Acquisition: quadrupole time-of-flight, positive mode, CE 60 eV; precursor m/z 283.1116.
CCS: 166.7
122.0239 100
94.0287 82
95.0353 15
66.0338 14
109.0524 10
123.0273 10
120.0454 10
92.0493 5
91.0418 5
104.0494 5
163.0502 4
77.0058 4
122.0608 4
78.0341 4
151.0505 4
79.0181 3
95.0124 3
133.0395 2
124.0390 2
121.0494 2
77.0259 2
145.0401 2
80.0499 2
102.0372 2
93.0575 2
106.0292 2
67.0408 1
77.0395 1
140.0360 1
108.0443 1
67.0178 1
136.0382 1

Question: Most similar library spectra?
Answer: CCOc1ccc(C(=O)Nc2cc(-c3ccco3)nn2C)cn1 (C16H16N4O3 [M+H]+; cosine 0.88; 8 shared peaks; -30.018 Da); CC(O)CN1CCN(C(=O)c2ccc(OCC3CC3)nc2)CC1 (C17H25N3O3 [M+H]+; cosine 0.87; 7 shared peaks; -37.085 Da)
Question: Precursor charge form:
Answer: [M+H]+
Question: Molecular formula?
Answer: C13H18N2O3S
Question: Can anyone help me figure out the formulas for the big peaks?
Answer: 122.0239 C6H4NO2+, 120.0454 C7H6NO+, 94.0287 C5H4NO+, 92.0493 C6H6N+, 66.0338 C4H4N+
Question: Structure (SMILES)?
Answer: C1CS(=O)CCN1C(=O)c1ccc(OC(C)C)nc1
